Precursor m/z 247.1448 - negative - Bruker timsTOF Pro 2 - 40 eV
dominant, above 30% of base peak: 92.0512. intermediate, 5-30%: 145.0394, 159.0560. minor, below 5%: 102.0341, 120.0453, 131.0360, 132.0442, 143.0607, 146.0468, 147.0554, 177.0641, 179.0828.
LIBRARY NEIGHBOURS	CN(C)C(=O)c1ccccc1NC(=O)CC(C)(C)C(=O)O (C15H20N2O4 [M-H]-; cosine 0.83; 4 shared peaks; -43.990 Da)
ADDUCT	[M-H]-
CANDIDATE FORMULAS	C14H20N2O2 (-1.6 ppm), C7H20N8S (-4.4 ppm), C10H16N8 (+9.2 ppm); 9 CHNOPSFCl formulas within 10 ppm
FORMULA	C14H20N2O2
PRECURSOR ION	C14H19N2O2-
FRAGMENTS	159.0560 C9H7N2O-; 145.0394 C8H5N2O-; 143.0607 C9H7N2-; 132.0442 C8H6NO-; 131.0360 C8H5NO-; 120.0453 C7H6NO-; 102.0341 C7H4N-; 92.0512 C6H6N-
SMILES	C=CCCCNc1ccccc1C(=O)NCCO
